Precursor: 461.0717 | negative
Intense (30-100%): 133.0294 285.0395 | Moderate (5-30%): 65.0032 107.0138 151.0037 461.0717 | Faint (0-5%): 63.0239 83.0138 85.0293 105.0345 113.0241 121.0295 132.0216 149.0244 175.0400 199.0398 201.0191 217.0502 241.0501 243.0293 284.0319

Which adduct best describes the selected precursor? [M-H]-. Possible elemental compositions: C15H16F6N4O4S (-1.4 ppm), C21H18O12 (-1.8 ppm), C17H21Cl2FN6O2S (-3.9 ppm), C28H15ClN2O3 (+4.0 ppm); 218 CHNOPSFCl formulas within 5 ppm. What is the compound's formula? C21H18O12. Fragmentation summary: 285.0395 C15H9O6-, 175.0400 C10H7O3-, 151.0037 C7H3O4-, 149.0244 C8H5O3-, 133.0294 C8H5O2-, 107.0138 C6H3O2-, 65.0032 C4HO-. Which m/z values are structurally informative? 151.0037 = flavonoid A-ring RDA ion (1,3A-). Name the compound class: Phenylpropanoids and polyketides > Flavonoids > Flavonoid glycosides. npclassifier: Shikimates and Phenylpropanoids > Flavonoids. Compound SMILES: O=C(O)C1OC(Oc2cc(-c3cc(=O)c4c(O)cc(O)cc4o3)ccc2O)C(O)C(O)C1O. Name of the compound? Luteolin 3'-o-glucuronide. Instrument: Orbitrap ID-X, MSn scans merged into one pseudo-MS2. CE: merged NCE 20/30/40/60.
